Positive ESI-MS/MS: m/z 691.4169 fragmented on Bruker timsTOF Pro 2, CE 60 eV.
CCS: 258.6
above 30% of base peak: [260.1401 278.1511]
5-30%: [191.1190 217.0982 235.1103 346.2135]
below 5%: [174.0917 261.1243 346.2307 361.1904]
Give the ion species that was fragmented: [2M+H]+. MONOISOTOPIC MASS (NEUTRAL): 345.2052. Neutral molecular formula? C19H27N3O3. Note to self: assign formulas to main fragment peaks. 346.2135 C19H28N3O3+, 278.1511 C14H20N3O3+, 261.1243 C14H17N2O3+, 260.1401 C14H18N3O2+, 217.0982 C12H13N2O2+, 191.1190 C11H15N2O+. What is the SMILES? O=C(NCCOC1CCCC1)N1CC2CC(C1)c1cccc(=O)n1C2.
